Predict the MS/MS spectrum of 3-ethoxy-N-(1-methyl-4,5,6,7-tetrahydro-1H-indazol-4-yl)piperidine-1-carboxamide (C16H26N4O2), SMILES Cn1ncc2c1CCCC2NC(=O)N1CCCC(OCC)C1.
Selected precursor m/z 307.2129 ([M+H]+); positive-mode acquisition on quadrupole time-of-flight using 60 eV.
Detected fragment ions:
strong (>30%): 135.0923 [C8H11N2+]
medium (5-30%): 77.0400 93.0583 [C6H7N+] 94.0662 [C6H8N+] 95.0633 108.0815 [C7H10N+] 119.0612 [C7H7N2+] 120.0688 [C7H8N2+]
weak (<5%): 91.0552 106.0661 [C7H8N+] 133.0769 [C8H9N2+]
